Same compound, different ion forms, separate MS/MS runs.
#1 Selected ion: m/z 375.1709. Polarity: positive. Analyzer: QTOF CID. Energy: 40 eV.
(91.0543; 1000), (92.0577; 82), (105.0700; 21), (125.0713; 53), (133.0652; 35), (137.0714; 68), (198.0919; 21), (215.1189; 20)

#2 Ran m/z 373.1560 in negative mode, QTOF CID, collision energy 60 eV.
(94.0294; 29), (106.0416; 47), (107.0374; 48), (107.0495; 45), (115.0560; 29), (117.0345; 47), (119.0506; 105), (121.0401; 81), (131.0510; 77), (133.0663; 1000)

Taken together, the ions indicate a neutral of 374.1636 from 375.1709 as [M+H]+, 374.1633 from 373.1560 as [M-H]-.
- Formula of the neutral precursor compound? C23H22N2O3
- Annotate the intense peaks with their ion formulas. from the [M-H]- precursor, 133.0663 C9H9O-, 131.0510 C9H7O-, 121.0401 C6H5N2O-, 119.0506 C8H7O-, 107.0374 C6H5NO-
- Please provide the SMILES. O=C(NCc1ccnc(OCc2ccccc2)c1)C1COc2ccccc2C1
